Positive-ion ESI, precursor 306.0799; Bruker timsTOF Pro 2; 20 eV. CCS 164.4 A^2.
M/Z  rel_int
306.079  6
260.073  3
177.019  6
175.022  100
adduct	[M+H]+
formula	C15H15NO4S
fragments	175.022 C10H7OS+
smiles	Cc1c(C(=O)N2CCOC(C(=O)O)C2)sc2ccccc12
